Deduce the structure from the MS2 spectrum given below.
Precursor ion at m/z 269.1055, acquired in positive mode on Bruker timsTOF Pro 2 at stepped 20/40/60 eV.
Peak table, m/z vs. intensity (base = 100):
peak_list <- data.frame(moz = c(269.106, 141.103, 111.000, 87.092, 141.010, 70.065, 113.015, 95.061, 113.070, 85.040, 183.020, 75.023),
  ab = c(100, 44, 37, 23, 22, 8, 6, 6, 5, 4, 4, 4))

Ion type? [M+H]+. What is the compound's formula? C13H17ClN2O2. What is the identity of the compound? 1-[(3R)-3-aminopyrrolidin-1-yl]-3-(3-chlorophenoxy)propan-1-one. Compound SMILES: C1CN(C(=O)CCOc2cccc(Cl)c2)CC1N.
